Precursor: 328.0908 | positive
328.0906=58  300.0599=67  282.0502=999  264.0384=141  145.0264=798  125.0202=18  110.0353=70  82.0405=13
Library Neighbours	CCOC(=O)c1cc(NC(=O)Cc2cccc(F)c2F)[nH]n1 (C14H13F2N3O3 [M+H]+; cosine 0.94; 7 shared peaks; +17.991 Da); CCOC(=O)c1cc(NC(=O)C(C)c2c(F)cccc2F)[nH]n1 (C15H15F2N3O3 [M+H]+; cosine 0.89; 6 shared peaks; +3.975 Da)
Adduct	[M+H]+
Formula	C14H12F3N3O3
Neutral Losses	C2H4 (ethylene) to 300.0599; C2H6O (ethanol) to 282.0502
Smiles	CCOC(=O)c1cc(NC(=O)Cc2cc(F)c(F)cc2F)[nH]n1
Instrument	Bruker timsTOF Pro 2
Collision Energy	stepped 20/40/60 eV
Ccs	175.2
